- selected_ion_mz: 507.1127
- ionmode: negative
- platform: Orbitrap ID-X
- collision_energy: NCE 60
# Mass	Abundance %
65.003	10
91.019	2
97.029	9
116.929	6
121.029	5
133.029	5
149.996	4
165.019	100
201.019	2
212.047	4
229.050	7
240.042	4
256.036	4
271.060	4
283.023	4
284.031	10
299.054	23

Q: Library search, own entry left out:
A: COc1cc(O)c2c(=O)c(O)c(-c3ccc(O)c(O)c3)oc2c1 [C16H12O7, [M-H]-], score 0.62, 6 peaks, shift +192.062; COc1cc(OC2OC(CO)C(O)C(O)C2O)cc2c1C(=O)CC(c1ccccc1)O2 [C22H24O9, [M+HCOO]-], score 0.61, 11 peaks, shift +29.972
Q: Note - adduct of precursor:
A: [M+HCOO]-
Q: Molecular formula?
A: C22H22O11
Q: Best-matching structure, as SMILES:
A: COc1cc(O)c2c(=O)c(-c3ccc(O)cc3OC3OC(CO)C(O)C(O)C3O)coc2c1
